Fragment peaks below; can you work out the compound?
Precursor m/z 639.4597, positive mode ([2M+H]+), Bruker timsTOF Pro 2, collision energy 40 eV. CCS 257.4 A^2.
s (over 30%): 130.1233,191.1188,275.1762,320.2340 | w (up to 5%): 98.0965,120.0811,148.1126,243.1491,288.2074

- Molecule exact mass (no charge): 319.2260
- Looking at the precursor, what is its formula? C36H59N6O4+
- Fragment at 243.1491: C15H19N2O+
- Provide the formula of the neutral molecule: C18H29N3O2
- Which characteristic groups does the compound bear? methoxy, tertiary amine, urea, benzene ring
- Give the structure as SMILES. C1CCCC(OC)C1NC(=O)NCc1ccc(CN(C)C)cc1
